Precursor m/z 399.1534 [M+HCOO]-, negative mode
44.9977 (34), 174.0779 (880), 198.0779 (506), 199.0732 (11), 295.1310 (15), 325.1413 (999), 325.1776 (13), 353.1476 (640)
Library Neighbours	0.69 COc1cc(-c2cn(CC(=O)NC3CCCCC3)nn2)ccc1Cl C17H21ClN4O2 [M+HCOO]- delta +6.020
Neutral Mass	354.1553
Formula	C16H18N8O2
Precursor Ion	C17H19N8O4-
Fragments	353.1476 C16H17N8O2-
Smiles	Cn1nnnc1-c1cccc(NC(=O)c2cn(CC3(C)COC3)nn2)c1
Instrument	Orbitrap ID-X
Collision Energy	NCE 20%
